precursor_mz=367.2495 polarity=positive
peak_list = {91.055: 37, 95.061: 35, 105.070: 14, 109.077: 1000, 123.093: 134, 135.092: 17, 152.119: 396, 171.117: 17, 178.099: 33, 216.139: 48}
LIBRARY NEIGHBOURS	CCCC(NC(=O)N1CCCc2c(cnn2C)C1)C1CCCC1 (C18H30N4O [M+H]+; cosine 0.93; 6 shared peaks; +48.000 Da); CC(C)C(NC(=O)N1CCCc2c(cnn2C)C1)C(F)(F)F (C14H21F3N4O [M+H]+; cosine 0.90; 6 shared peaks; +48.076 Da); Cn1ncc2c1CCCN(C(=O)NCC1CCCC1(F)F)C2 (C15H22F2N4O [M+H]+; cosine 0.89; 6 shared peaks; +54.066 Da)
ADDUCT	[M+H]+
CANDIDATE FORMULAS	C22H30N4O (+0.7 ppm), C19H31FN4O2 (-2.4 ppm), C12H31FN10S (-4.3 ppm); 27 CHNOPSFCl formulas within 10 ppm
FORMULA	C22H30N4O
SMILES	Cn1ncc2c1CCCN(C(=O)NCC1CCCCC1c1ccccc1)C2
INSTRUMENT	Bruker timsTOF Pro 2
COLLISION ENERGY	40 eV
CCS	187.6
